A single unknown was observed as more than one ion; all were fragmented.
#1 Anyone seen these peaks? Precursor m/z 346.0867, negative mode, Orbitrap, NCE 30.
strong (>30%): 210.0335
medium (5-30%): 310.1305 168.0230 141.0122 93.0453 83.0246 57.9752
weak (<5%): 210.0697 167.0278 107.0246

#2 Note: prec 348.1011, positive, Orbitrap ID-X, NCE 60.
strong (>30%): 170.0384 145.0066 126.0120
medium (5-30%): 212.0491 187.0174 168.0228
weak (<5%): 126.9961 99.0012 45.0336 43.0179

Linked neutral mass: 347.0940 from 346.0867 as [M-H]-, 347.0938 from 348.1011 as [M+H]+
- what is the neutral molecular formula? C16H17N3O4S
- Interpreted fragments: from the [M-H]- precursor, 210.0335 C8H8N3O2S-; 168.0230 C6H6N3OS-; 141.0122 C5H5N2OS-
- Compound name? N-[4-(8-methoxy-2,3,4,5-tetrahydro-1,4-benzoxazepine-4-carbonyl)-1,3-thiazol-2-yl]acetamide
- Structure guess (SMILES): COc1ccc2c(c1)OCCN(C(=O)c1csc(NC(C)=O)n1)C2
